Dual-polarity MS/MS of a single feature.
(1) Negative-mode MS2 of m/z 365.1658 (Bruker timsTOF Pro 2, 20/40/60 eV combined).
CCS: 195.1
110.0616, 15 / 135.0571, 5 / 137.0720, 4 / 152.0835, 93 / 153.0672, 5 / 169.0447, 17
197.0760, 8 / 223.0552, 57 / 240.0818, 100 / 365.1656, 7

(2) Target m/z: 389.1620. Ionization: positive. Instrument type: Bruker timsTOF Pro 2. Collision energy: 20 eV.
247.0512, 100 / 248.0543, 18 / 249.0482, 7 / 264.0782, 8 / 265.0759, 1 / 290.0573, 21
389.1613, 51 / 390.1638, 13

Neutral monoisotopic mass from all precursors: 366.1731 from 365.1658 as [M-H]-, 366.1728 from 389.1620 as [M+Na]+.
formula	C17H26N4O3S
fragments	from the [M-H]- precursor, 240.0818 C10H14N3O2S-, 223.0552 C10H11N2O2S-, 197.0760 C9H13N2OS-, 169.0447 C7H9N2OS-, 110.0616 C6H8NO-
smiles	C1CCCC(NC(=O)NC(=O)C(C)Sc2nc(O)cc(CCC)n2)C1
name	1-cyclohexyl-3-{2-[(4-hydroxy-6-propylpyrimidin-2-yl)sulfanyl]propanoyl}urea
